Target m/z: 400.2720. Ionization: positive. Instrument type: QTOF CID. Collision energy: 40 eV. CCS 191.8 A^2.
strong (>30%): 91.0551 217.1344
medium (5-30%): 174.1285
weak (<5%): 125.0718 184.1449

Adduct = [M+H]+
Formula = C22H33N5O2
Smiles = CC(C)N1C(=O)NC2CN(C(=O)NC3CCCN(Cc4ccccc4)C3)CCC21
